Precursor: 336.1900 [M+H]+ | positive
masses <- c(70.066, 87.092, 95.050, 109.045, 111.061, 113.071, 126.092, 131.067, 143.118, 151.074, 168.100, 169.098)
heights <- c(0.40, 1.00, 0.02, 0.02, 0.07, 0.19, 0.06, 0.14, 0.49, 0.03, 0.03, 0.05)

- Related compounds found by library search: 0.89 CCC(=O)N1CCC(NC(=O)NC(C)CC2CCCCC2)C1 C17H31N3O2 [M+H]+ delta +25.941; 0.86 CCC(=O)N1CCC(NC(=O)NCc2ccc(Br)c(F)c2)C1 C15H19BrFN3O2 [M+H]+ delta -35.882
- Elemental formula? C15H24F3N3O2
- Key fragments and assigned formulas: 143.118 C7H15N2O+; 131.067 C7H9F2+; 113.071 C5H9N2O+; 87.092 C4H11N2+; 70.066 C4H8N+
- What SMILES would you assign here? CCC(=O)N1CCC(NC(=O)NC2CCCC(C(F)(F)F)C2)C1
- Name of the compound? 3-(1-propanoylpyrrolidin-3-yl)-1-[3-(trifluoromethyl)cyclohexyl]urea
- Which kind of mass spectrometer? Bruker timsTOF Pro 2
- Which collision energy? 40 eV
- Collision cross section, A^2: 179.9
